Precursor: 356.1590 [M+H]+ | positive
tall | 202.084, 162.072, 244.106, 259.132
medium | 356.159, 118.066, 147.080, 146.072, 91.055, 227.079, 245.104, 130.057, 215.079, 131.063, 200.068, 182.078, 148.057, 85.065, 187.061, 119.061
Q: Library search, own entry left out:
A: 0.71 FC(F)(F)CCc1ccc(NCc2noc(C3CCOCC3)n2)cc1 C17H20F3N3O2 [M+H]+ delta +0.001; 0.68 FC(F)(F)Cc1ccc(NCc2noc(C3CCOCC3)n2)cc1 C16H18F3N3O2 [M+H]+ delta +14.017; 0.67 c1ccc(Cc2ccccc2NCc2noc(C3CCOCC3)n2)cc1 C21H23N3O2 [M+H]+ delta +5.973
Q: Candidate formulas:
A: C13H22N7O3P (-1.3 ppm), C12H26N3O7P (+2.5 ppm), C17H20F3N3O2 (+2.7 ppm); 58 CHNOPSFCl formulas within 10 ppm
Q: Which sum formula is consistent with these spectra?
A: C17H20F3N3O2
Q: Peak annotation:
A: 244.106 C11H13F3N3+, 202.084 C10H11F3N+, 200.068 C10H9F3N+, 182.078 C10H10F2N+, 91.055 C7H7+
Q: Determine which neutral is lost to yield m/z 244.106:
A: C6H8O2
Q: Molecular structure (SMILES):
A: FC(F)(F)CCc1ccccc1NCc1noc(C2CCOCC2)n1
Q: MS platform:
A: Bruker timsTOF Pro 2
Q: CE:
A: 20/40/60 eV combined
Q: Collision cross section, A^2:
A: 184.4
